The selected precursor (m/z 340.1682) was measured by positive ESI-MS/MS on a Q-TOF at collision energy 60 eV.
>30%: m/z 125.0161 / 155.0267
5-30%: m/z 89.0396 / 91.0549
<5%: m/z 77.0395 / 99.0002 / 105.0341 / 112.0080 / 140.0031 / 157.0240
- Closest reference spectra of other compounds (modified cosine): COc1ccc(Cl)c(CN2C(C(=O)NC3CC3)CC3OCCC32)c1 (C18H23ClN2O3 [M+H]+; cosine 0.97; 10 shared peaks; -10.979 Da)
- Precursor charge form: [M+H]+
- Neutral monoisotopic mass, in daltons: 339.1601
- Identify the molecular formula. C18H26ClNO3
- Structural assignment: COc1ccc(Cl)c(CN2CCCC2C2COCCC2(C)O)c1
